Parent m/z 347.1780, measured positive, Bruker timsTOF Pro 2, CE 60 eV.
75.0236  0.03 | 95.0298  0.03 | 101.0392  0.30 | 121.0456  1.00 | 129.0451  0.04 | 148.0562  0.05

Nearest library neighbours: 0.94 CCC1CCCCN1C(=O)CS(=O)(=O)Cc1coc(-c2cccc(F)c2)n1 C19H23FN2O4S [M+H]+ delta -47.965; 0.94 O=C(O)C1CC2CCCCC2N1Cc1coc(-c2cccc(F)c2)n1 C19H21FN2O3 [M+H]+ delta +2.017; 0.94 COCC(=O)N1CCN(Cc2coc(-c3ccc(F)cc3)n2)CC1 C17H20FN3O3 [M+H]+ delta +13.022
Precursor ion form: [M+H]+
What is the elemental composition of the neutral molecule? C19H23FN2O3
List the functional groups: alcohol; tertiary amine; benzene ring; morpholine; aryl fluoride
What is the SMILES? OC1CCCC1C1COCCN1Cc1coc(-c2ccc(F)cc2)n1
